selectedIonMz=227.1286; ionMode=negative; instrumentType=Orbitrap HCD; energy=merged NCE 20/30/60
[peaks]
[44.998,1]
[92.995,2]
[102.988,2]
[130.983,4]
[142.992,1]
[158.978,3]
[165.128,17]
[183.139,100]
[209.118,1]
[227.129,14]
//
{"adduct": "[M-H]-", "formula": "C12H20O4", "class": "Fatty acids and conjugates", "smiles": "O=C(O)C=CCCCCCCCCC(=O)O", "name": "Traumatic acid"}
